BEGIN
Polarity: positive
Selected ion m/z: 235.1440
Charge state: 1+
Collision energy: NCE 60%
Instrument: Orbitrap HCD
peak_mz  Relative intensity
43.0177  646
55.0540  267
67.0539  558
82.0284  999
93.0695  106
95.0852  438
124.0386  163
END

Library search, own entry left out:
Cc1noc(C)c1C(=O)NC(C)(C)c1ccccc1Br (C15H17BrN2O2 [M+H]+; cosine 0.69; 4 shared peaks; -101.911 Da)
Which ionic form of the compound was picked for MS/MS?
[M+H-H2O]+
Candidate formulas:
C13H20N2O3 (-0.4 ppm), C11H22F2N2S (+0.4 ppm), C7H21N6O2P (+3.7 ppm), C10H21FN2O4 (-4.9 ppm); 5 CHNOPSFCl formulas within 5 ppm
What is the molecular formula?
C13H20N2O3
Structure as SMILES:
Cc1noc(C)c1C(=O)NCC1(CO)CCCC1
